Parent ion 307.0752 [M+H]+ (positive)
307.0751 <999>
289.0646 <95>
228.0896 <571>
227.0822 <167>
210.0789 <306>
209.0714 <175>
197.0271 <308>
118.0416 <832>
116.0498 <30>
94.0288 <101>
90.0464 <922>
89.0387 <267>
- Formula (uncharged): C14H14N2O4S
- Fragmentation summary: 228.0896 C13H12N2O2+, 118.0416 C8H6O+, 90.0464 C7H6+
- Output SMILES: CS(=O)(=O)Cc1cccc(C(=O)Nc2ncccc2O)c1
- Which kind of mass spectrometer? Bruker timsTOF Pro 2
- Energy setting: stepped 20/40/60 eV
- Collision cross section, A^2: 169.9
